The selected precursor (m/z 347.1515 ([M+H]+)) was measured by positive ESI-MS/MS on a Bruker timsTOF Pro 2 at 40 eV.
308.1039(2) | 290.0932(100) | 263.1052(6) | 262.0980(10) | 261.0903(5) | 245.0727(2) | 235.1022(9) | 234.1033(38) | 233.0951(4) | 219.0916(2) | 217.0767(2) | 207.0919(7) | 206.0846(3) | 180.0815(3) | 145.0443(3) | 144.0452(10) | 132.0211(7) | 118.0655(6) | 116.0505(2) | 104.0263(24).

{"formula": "C20H18N4O2", "fragments": "290.0932 C17H12N3O2+, 262.0980 C16H12N3O+, 234.1033 C15H12N3+, 207.0919 C14H11N2+, 144.0452 C9H6NO+", "rdbe": "14", "smiles": "O=C(Nc1cccc(-n2ccnc2)c1)c1ccc(C(=O)NC2CC2)cc1"}
